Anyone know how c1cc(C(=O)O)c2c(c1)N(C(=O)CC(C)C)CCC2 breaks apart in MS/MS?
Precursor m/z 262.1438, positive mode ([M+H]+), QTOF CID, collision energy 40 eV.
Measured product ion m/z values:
strong, over 30%	106.066 150.056
medium, 5 to 30%	132.082 133.089 134.097 160.076 178.087
CCS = 160.0
